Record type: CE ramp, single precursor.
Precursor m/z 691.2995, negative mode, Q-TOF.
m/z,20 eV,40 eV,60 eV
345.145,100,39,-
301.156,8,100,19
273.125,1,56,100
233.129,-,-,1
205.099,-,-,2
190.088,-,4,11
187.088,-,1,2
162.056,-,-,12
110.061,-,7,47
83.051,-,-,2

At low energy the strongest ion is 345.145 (C18H21N2O5-), but at high energy 273.125 (C15H17N2O3-) outgrows it.
Question: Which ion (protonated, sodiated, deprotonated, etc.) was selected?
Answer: [2M-H]-
Question: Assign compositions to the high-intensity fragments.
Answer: 345.145 C18H21N2O5-, 301.156 C17H21N2O3-, 273.125 C15H17N2O3-, 190.088 C11H12NO2-, 162.056 C9H8NO2-, 110.061 C6H8NO-
Question: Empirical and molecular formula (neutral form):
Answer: C18H22N2O5
Question: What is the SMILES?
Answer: CCOc1ccccc1C(=O)N1CCN(C(=O)C2(C(=O)O)CC2)CC1
